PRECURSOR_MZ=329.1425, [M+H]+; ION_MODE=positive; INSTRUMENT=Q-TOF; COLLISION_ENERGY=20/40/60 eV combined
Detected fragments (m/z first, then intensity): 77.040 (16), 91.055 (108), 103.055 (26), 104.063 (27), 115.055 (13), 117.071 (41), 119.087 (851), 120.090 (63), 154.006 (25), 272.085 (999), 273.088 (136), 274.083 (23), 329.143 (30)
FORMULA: C19H21ClN2O
SMILES: Cc1cccc(C)c1CNc1ccc(C(=O)NC2CC2)c(Cl)c1
